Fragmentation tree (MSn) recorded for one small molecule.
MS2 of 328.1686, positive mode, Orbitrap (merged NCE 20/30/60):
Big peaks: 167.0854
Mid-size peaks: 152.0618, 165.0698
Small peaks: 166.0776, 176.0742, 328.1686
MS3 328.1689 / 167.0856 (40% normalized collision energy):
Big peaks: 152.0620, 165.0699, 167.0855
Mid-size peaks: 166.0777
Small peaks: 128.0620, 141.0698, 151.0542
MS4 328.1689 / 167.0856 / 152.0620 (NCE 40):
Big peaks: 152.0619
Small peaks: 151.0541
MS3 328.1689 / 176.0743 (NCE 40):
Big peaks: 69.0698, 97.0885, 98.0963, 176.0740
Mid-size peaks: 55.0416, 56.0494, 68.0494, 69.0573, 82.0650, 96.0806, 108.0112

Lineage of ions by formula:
C23H22NO+, minus C10H11NO gives C13H11+, minus CH3 gives C12H8+
{"adduct": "[M+H]+", "formula": "C23H21NO", "smiles": "O=C(NC(c1ccccc1)c1ccccc1)C1CC1c1ccccc1"}
